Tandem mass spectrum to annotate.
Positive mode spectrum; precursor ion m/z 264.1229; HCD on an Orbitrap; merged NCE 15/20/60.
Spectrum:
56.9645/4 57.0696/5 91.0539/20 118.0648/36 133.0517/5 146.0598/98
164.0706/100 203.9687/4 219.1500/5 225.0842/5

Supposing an [M+H]+ ion, M works out to 264.1229 - 1.0073 = 263.1156 Da.
Against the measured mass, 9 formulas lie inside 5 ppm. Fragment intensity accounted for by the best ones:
C14H17NO4 -0.5 ppm, 94%
C7H17N7O2S -3.1 ppm, 44%
C8H18N5O3P +3.4 ppm, 81%
C15H18FNS +4.7 ppm, 22%
C7H14F5N5 -5.0 ppm, 15%
C14H17NO4 (-0.5 ppm, RDBE 7) gives the best fit to the product ions.
Key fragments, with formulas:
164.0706 C9H10NO2+, loss of C5H8O2 (Boc group as isobutene + CO2)
146.0598 C9H8NO+, loss of C5H10O3
133.0517 C8H7NO+, loss of C6H11O3
118.0648 C8H8N+, loss of C6H10O4
91.0539 C7H7+, loss of C7H11NO4; benzyl/tropylium
57.0696 C4H9+, loss of C10H9NO4; butyl cation
Matched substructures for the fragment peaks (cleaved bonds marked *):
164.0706 *N1CCc2cccc(C(=O)O)c21
118.0648 *c1cccc2c1N(*)CC2
57.0696 *C(C)(C)C
The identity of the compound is OC(=O)c1cccc2c1N(C(=O)OC(C)(C)C)CC2, formula C14H17NO4.
